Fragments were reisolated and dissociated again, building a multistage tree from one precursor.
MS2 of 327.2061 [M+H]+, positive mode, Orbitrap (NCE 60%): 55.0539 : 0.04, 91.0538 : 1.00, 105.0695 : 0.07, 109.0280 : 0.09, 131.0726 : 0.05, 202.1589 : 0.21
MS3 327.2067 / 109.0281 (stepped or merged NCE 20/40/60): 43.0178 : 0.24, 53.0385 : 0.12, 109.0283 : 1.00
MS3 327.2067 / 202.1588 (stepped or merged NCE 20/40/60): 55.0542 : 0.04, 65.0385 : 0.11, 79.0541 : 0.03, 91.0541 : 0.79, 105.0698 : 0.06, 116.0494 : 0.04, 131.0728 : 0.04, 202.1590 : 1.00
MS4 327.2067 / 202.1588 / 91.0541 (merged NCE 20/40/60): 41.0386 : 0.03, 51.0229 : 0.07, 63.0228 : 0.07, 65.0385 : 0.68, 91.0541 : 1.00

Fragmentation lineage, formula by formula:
C20H27N2O2+, minus C14H22N2 gives C6H5O2+
C20H27N2O2+, minus C6H7NO2 gives C14H20N+, minus C7H13N gives C7H7+
Which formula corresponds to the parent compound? C20H26N2O2. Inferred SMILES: CCCCCCc1ccc(C(C)=NNC(=O)c2ccoc2C)cc1. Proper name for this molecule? N'-[1-(4-hexylphenyl)ethylidene]-2-methyl-3-furohydrazide.
